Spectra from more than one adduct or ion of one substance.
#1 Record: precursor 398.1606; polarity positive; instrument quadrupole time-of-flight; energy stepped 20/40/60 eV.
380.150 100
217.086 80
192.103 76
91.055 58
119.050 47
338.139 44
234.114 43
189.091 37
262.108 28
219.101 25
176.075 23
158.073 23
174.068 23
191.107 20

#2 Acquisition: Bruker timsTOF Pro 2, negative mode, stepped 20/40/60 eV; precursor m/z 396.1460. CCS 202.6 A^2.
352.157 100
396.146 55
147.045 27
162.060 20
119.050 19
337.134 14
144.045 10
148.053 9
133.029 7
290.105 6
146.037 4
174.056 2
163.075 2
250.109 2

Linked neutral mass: 397.1533 from 398.1606 as [M+H]+; 397.1533 from 396.1460 as [M-H]-
- What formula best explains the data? C22H23NO6
- Major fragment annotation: from the [M-H]- precursor, 352.157 C21H22NO4-; 337.134 C20H19NO4-; 147.045 C9H7O2-; 144.045 C9H6NO-; 119.050 C8H7O-
- Give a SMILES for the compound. COc1cc2c(cc1OC)C(CC(=O)O)N(C(=O)C1Cc3ccccc3O1)CC2
